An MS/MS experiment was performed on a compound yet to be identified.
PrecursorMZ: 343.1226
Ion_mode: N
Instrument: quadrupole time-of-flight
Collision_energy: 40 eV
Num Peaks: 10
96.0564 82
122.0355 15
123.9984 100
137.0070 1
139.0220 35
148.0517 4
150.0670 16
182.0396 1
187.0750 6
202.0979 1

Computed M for [M-H]-: 343.1226 + 1.0073 = 344.1299
Within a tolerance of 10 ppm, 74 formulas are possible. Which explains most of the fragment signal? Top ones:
C16H24O6S +1.5 ppm, 100%
C17H20N4O2S -2.4 ppm, 100%
C10H20N10S2 -4.4 ppm, 100%
C13H16N10S +5.4 ppm, 100%
Both C17H20N4O2S and C16H24O6S annotate the same product ions, yet the formula is C17H20N4O2S (-2.4 ppm, RDBE 10).
Peak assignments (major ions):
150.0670 C7H8N3O-, loss of C10H11NOS
148.0517 C7H6N3O-, loss of C10H13NOS
139.0220 C7H7OS-, loss of C10H12N4O
122.0355 C5H4N3O-, loss of C12H15NOS
96.0564 C4H6N3-, loss of C13H13NO2S
Bond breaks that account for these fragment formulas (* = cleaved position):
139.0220 *Sc1ccc(OC)cc1
122.0355 *C(=O)Nc1cc(C)nn1*
96.0564 *Nc1cc(C)nn1*
Top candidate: N-[1-(2-cyanoethyl)-3-methyl-1H-pyrazol-5-yl]-2-[(4-methoxyphenyl)sulfanyl]propanamide, C17H20N4O2S, SMILES COc1ccc(SC(C)C(=O)Nc2cc(C)nn2CCC#N)cc1
